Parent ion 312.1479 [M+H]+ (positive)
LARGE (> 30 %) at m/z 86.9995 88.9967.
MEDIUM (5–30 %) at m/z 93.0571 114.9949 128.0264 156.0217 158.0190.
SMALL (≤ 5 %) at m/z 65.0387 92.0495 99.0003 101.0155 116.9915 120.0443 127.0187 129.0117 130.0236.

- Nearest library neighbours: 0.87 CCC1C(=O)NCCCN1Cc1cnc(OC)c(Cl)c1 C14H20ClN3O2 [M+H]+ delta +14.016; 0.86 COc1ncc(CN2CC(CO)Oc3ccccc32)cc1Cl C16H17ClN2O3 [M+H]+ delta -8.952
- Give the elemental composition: C15H22ClN3O2
- Formula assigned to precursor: C15H23ClN3O2+
- Major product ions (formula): 156.0217 C7H7ClNO+; 128.0264 C6H7ClN+; 93.0571 C6H7N+; 92.0495 C6H6N+
- Proposed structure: COc1ncc(CN2CCCCCNC(=O)CC2)cc1Cl
- MS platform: Bruker timsTOF Pro 2
- Which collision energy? 60 eV
- CCS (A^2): 172.6
